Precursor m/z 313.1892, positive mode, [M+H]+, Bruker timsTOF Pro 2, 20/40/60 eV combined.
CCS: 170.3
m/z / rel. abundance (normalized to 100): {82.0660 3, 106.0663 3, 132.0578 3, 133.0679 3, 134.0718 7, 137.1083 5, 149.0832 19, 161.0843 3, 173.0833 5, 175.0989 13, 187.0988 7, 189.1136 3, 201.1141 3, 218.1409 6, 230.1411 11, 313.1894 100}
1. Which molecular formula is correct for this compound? C15H20N8
2. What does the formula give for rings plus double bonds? 10
3. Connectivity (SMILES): Cc1cn2nc(NC3CCN(Cc4cnnn4C)C3)ccc2n1
